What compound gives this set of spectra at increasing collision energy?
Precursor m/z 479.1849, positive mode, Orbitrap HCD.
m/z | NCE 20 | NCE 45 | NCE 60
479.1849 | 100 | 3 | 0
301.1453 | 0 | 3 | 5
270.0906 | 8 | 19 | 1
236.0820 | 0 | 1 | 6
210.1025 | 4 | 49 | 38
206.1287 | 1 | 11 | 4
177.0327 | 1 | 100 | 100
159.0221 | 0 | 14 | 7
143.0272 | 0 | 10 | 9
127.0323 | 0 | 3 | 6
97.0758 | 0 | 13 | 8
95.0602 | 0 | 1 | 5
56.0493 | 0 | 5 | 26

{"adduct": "[M+H]+", "fragments": "270.0906 C11H16N3O3S+, 210.1025 C13H12N3+, 159.0221 C5H7N2O2S+, 143.0272 C5H7N2OS+, 97.0758 C5H9N2+, 56.0493 C3H6N+", "formula": "C24H26N6O3S", "name": "N-[4-(1H-1,3-BENZODIAZOL-2-YL)PHENYL]-1-[(1-ETHYL-1H-IMIDAZOL-4-YL)SULFONYL]PIPERIDINE-3-CARBOXAMIDE", "smiles": "CCn1cnc(S(=O)(=O)N2CCCC(C(=O)Nc3ccc(-c4nc5ccccc5[nH]4)cc3)C2)c1"}
